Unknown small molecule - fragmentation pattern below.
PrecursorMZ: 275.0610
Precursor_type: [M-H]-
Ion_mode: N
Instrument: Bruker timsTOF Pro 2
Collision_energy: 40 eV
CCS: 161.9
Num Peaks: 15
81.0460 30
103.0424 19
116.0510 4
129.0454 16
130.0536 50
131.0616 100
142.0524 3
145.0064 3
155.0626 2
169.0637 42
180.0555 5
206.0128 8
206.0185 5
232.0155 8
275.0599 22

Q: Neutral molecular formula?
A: C12H12N4O2S
Q: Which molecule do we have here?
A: N-(2-cyano-3-methylphenyl)-1-methyl-1H-pyrazole-4-sulfonamide
Q: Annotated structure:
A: Cc1cccc(NS(=O)(=O)c2cnn(C)c2)c1C#N
